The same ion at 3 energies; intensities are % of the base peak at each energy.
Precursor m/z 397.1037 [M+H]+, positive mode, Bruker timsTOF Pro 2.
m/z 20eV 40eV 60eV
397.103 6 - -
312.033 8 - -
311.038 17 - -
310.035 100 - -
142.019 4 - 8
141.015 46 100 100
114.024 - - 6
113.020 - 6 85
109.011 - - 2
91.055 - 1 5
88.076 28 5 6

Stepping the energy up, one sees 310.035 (C14H10F2NO3S+) lose its lead to 141.015 (C7H3F2O+).
Q: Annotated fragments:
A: 310.035 C14H10F2NO3S+, 141.015 C7H3F2O+, 113.020 C6H3F2+, 88.076 C4H10NO+
Q: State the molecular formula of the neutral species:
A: C18H18F2N2O4S
Q: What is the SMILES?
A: S(=O)(=O)(c1ccccc1CNC(=O)c1cc(F)cc(F)c1)N1CCOCC1
